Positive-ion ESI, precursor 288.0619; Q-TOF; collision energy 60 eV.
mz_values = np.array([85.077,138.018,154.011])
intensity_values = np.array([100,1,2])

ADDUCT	[M+H]+
FORMULA	C11H11F2N3O2S
FRAGMENTS	85.077 C4H9N2+
SMILES	N#Cc1cc(F)c(S(=O)(=O)N2CCNCC2)c(F)c1
